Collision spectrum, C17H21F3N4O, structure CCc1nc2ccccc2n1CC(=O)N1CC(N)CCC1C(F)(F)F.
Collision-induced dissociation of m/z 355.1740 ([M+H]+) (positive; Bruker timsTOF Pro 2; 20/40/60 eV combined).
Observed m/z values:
big peaks, > 30 %:
159.092, 355.175
mid-size peaks, 5–30 %:
131.061, 152.069, 187.087
small peaks, ≤ 5 %:
144.069, 145.076, 147.092
Collision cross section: 181.2
